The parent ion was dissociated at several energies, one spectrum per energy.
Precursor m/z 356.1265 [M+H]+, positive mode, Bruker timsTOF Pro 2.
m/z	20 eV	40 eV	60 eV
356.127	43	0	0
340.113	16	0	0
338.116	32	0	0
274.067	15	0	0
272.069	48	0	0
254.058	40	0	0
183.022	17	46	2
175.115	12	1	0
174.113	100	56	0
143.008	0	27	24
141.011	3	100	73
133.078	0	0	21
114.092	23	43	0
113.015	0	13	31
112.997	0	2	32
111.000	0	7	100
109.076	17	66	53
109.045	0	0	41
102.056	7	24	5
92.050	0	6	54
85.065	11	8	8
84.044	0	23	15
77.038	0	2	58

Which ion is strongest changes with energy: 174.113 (C8H16NO3+) at the low end, 111.000 (C6H4Cl+) at the high end.
Which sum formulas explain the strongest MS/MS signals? 338.116 C17H21ClNO4+, 272.069 C12H15ClNO4+, 254.058 C12H13ClNO3+, 174.113 C8H16NO3+, 141.011 C7H6ClO+, 114.092 C6H12NO+, 113.015 C6H6Cl+, 111.000 C6H4Cl+. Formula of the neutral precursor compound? C17H22ClNO5. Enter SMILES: C1(N(CCC(=O)O)C(=O)CCOc2ccc(Cl)cc2)CCOCC1.
